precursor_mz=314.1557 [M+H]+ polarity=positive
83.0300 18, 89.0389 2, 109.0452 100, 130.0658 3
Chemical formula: C19H20FNO2
Identify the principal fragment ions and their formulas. 109.0452 C7H6F+
Indicative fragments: 109.0452 = fluorobenzyl
Give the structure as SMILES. C1c2ccccc2CC1(NCc1ccc(F)cc1)C(=O)OCC
MS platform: Bruker timsTOF Pro 2
Energy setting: 60 eV
CCS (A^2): 174.0
